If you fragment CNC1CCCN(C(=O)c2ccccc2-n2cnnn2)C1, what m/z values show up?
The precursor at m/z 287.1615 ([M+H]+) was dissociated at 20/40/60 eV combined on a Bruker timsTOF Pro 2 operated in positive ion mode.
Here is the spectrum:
30-100% at m/z 145.041 / 228.114 / 90.035 [C6H4N+] / 117.046.
5-30% at m/z 200.083 / 84.082 [C5H10N+] / 242.130 / 287.162 [C14H19N6O+].
Collision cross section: 160.9
